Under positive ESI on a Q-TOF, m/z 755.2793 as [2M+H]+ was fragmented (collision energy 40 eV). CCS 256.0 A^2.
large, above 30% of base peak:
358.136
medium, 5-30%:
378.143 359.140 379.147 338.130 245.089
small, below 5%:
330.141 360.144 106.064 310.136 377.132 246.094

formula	C19H18F3N3O2
fragments	378.143 C19H19F3N3O2+; 358.136 C19H18F2N3O2+; 338.130 C19H17FN3O2+; 330.141 C18H18F2N3O+; 106.064 C7H8N+
smiles	CC(=O)Nc1ccc(NC2CCN(c3ccccc3)C2=O)c(C(F)(F)F)c1
